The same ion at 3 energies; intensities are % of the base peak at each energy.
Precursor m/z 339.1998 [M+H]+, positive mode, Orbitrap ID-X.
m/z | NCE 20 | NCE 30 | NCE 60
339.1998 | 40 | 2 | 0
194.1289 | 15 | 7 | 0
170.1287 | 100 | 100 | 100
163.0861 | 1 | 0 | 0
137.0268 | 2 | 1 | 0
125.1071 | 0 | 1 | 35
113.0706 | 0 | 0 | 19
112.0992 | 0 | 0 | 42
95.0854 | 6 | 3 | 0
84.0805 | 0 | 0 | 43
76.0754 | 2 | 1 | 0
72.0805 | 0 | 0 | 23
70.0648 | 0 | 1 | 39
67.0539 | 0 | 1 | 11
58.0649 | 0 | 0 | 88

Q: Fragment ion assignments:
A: 194.1289 C10H16N3O+, 170.1287 C8H16N3O+, 125.1071 C7H13N2+, 113.0706 C5H9N2O+, 112.0992 C6H12N2+, 84.0805 C5H10N+, 72.0805 C4H10N+, 70.0648 C4H8N+
Q: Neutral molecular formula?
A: C14H25F3N4O2
Q: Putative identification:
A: N-[(1,4-dimethylpiperazin-2-yl)methyl]-4-hydroxy-4-(trifluoromethyl)piperidine-1-carboxamide
Q: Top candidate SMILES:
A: CN1CCN(C)C(CNC(=O)N2CCC(O)(C(F)(F)F)CC2)C1
